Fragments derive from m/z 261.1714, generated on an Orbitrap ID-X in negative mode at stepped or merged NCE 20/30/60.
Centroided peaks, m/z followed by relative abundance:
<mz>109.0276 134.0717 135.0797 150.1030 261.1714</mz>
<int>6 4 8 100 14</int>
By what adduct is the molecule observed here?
[M-H]-
Based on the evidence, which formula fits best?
C14H22N4O
Connectivity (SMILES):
CC1CC(NC(=O)Nc2cnc(C(C)(C)C)nc2)C1
